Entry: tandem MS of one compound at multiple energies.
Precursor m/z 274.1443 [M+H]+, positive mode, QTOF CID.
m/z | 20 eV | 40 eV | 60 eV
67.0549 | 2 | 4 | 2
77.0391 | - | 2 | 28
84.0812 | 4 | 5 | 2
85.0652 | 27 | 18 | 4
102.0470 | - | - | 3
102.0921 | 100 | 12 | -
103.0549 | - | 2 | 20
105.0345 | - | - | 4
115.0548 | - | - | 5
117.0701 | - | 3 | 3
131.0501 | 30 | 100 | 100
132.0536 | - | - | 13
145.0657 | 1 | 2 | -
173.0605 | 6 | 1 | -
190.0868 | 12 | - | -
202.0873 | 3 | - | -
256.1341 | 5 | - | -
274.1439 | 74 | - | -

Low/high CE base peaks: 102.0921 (C5H12NO+) / 131.0501 (C9H7O+).
Main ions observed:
190.0868 C11H12NO2+, 131.0501 C9H7O+, 103.0549 C8H7+, 102.0921 C5H12NO+, 85.0652 C5H9O+, 77.0391 C6H5+
Best-fit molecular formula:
C16H19NO3
Please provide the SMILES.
O=C(CCc1cc2ccccc2o1)NCC1CCCO1
